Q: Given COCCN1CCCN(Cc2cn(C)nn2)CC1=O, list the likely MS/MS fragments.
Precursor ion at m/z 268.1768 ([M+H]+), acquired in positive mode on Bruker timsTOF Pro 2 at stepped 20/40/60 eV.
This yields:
mz,intensity,formula
268.178,27,C12H22N5O2+
240.182,34,C11H22N5O+
183.124,8,C8H15N4O+
177.103,8,
173.129,7,C8H17N2O2+
157.134,12,C8H17N2O+
153.114,27,C7H13N4+
141.103,6,C7H13N2O+
139.098,62,C6H11N4+
128.108,9,C7H14NO+
116.108,20,C6H14NO+
114.092,8,C6H12NO+
102.092,100,C5H12NO+
88.077,6,C4H10NO+
70.066,7,C4H8N+
68.050,10,C4H6N+
